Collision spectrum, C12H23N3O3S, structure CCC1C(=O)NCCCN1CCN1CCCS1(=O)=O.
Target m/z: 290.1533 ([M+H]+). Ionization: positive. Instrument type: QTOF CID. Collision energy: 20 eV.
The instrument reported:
219.1164 / 100 (C9H19N2O2S+)
262.1588 / 76 (C11H24N3O2S+)
191.0851 / 57 (C7H15N2O2S+)
290.1536 / 34 (C12H24N3O3S+)
148.0430 / 3 (C5H10NO2S+)
CCS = 162.3
